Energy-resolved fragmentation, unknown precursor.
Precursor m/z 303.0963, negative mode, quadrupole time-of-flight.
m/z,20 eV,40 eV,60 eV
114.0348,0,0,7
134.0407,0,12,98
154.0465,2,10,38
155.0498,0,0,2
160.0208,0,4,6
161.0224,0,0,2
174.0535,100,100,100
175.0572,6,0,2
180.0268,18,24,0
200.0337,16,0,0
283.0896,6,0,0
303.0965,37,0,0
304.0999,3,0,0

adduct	[M-H]-
fragments	200.0337 C9H5F3NO-, 180.0268 C9H4F2NO-, 174.0535 C8H7F3N-, 154.0465 C8H6F2N-, 134.0407 C8H5FN-
formula	C13H15F3N2O3
smiles	CN(CCO)C(=O)C(=O)Nc1cccc(CC(F)(F)F)c1
name	N-(2-hydroxyethyl)-N-methyl-N'-[3-(2,2,2-trifluoroethyl)phenyl]ethanediamide
